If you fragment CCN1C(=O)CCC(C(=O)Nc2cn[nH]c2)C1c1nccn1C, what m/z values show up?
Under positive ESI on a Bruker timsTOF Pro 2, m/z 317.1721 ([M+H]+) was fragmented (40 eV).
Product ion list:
- +++, over 30%: 83.061 [C4H7N2+], 121.077 [C7H9N2+], 126.092 [C7H12NO+], 133.077 [C8H9N2+], 135.092 [C8H11N2+], 161.071 [C9H9N2O+], 163.087 [C9H11N2O+], 189.066 [C10H9N2O2+]
